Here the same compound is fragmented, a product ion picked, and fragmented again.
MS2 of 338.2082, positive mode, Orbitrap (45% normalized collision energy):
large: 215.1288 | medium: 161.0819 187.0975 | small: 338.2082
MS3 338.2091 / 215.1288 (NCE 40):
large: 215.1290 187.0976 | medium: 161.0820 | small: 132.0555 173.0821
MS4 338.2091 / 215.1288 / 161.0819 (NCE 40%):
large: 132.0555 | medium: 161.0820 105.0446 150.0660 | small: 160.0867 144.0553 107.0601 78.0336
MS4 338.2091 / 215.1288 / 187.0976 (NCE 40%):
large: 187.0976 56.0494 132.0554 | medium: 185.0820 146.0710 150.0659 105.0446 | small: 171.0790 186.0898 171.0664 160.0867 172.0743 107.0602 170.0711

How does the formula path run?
C18H24N7+, minus C6H9N3 gives C12H15N4+, minus C4H6 gives C8H9N4+
C18H24N7+, minus C6H9N3 gives C12H15N4+, minus C2H4 gives C10H11N4+
Q: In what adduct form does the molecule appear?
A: [M+H]+
Q: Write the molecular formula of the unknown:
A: C18H23N7
Q: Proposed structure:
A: Cc1cnc(N(C)C2CCCN(c3ncnc4c3ccn4C)C2)nc1
